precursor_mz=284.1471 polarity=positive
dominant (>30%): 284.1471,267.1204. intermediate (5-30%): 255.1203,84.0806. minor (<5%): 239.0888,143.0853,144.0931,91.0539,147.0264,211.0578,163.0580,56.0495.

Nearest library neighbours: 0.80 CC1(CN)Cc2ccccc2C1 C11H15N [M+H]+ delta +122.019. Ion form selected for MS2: [M+H]+. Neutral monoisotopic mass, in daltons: 283.1395. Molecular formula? C18H21NS. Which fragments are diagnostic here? 84.0806 = tetrahydropyridinium (piperidine type). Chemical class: Organoheterocyclic compounds > Piperidines > Phenylpiperidines. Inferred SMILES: C1CNCCC1c1ccccc1Sc1ccc(C)cc1. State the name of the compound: Tedatioxetine. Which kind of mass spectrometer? Orbitrap ID-X. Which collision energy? NCE 20%.
